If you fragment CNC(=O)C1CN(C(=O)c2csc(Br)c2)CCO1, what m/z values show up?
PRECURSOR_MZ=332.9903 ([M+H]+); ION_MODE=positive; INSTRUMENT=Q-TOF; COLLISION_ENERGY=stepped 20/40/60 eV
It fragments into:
strong (>30%): 188.901
medium (5-30%): 81.988 86.060 160.906 332.991
weak (<5%): 273.953
Ion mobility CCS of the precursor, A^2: 162.6
